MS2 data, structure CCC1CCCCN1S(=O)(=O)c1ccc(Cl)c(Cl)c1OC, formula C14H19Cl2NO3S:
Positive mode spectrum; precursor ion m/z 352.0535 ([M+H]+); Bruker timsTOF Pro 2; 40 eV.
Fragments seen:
strong, above 30% of base peak at m/z 111.000 [C6H4Cl+], 174.972 [C7H5Cl2O+], 190.967, 238.934 [C7H5Cl2O3S+].
medium, 5-30% at m/z 84.081 [C5H10N+], 112.112 [C7H14N+], 138.995 [C7H4ClO+], 140.003, 140.975, 144.961 [C6H3Cl2+], 159.948 [C6H2Cl2O+].
weak, below 5% at m/z 70.065 [C4H8N+].
